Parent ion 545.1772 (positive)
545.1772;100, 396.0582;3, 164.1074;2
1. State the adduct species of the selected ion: [M]+
2. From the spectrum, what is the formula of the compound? C27H33N2O6S2+
3. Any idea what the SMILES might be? CCN(CC)c1ccc(C(=C2C=CC(=[N+](CC)CC)C=C2)c2cc(S(=O)(=O)O)ccc2S(=O)(=O)O)cc1
4. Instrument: Orbitrap ID-X
5. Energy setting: 20% (normalized)
